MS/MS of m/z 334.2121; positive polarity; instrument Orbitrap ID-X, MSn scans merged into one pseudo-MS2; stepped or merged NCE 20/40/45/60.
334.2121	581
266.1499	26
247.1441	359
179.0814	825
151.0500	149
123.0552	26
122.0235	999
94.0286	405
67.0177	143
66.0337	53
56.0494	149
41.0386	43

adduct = [M+H]+
formula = C18H27N3O3
precursor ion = C18H28N3O3+
smiles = O=C(NCCCN1CCOCC1)c1ccnc(OC2CCCC2)c1
